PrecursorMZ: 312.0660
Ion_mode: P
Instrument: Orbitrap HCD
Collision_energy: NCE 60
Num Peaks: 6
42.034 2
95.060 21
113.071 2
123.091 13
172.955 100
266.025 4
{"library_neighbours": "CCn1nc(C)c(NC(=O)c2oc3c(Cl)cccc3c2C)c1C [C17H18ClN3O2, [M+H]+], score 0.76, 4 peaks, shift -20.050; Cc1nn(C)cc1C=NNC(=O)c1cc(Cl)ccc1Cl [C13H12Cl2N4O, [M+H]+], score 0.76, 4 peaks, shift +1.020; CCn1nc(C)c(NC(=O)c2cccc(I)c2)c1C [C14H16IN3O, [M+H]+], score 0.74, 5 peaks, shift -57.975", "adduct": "[M+H]+", "neutral_mass": "311.0592", "candidate_formulas": "C13H9N7OS (-0.7 ppm), C13H15ClN3O2P (-1.0 ppm), C14H15Cl2N3O (-1.6 ppm), C12H19ClFNOS2 (+2.1 ppm), C12H13N3O5S (+3.6 ppm); 33 CHNOPSFCl formulas within 5 ppm", "formula": "C14H15Cl2N3O", "precursor_ion": "C14H16Cl2N3O+", "groups": "amide; benzene ring; pyrazole; aryl chloride", "smiles": "CCn1nc(C)c(NC(=O)c2c(Cl)cccc2Cl)c1C", "name": "2,6-dichloro-N-(1-ethyl-3,5-dimethyl-1H-pyrazol-4-yl)benzamide"}
